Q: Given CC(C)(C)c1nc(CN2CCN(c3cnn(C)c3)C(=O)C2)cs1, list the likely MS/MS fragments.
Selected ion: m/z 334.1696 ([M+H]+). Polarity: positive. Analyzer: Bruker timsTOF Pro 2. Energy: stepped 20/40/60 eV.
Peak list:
> 30 %: 98.007 [C4H4NS+],154.069 [C8H12NS+],334.170 [C16H24N5OS+]. 5–30 %: 180.101 [C8H12N4O+],263.134,306.176 [C15H24N5S+]. ≤ 5 %: 70.996,289.149 [C15H21N4S+].
CCS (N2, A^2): 180.4
